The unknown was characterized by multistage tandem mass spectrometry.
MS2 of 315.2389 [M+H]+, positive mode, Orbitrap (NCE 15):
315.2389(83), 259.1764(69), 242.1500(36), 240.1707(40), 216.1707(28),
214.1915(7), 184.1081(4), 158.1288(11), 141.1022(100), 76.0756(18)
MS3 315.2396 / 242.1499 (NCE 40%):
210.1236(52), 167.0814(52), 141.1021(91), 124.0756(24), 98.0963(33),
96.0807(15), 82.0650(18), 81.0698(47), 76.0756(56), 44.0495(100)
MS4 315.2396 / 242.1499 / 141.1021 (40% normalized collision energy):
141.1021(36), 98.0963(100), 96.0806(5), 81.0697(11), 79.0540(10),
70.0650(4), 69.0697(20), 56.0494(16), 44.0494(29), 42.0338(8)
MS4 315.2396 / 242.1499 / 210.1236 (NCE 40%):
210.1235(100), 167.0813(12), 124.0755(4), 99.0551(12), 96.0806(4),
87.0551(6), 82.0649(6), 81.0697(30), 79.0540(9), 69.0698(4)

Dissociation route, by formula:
C15H31N4O3+, minus C4H11N gives C11H20N3O3+, minus C4H7NO2 gives C7H13N2O+
C15H31N4O3+, minus C4H11N gives C11H20N3O3+, minus CH4O gives C10H16N3O2+
{"formula": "C15H30N4O3", "smiles": "COCCNC(=O)NCC1CCN(C(=O)NC(C)(C)C)CC1"}
